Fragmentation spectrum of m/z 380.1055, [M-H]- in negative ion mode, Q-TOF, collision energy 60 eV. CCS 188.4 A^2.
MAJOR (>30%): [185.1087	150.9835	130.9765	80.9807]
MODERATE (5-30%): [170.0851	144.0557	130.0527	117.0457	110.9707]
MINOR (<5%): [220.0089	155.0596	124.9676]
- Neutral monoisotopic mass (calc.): 381.1123
- Which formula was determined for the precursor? C18H17F3N3OS-
- Product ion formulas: 185.1087 C12H13N2-; 170.0851 C11H10N2-; 150.9835 C5H2F3S-; 130.9765 C5HF2S-; 80.9807 C4HS-
- Write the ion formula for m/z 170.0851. C11H10N2-
- The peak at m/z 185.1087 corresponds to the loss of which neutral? C6H4F3NOS
- MolecularFormula: C18H18F3N3OS
- Note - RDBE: 10
- Which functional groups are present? amide, benzene ring, thiophene, imidazole, trifluoromethyl
- Molecular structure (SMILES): CCC(C)C(NC(=O)c1cscc1C(F)(F)F)c1nc2ccccc2[nH]1
